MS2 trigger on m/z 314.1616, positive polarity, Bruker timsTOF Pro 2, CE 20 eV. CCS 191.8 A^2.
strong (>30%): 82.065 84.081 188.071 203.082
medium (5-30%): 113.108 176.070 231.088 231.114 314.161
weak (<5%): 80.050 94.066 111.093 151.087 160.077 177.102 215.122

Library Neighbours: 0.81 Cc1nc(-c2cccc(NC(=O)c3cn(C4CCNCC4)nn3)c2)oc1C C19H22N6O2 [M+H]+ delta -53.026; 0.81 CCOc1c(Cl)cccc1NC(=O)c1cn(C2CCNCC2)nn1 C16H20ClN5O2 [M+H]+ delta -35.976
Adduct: [M+H]+
Neutral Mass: 313.1539
Formula: C16H19N5O2
Fragments: 231.088 C11H11N4O2+, 84.081 C5H10N+, 82.065 C5H8N+
Groups: amide, secondary amine, benzene ring, piperidine
Smiles: O=C(Nc1ccc2c(c1)CCO2)c1cn(C2CCNCC2)nn1
